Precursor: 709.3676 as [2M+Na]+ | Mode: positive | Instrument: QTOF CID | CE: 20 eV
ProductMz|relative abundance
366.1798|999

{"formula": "C19H25N3O3", "rdbe": "9"}
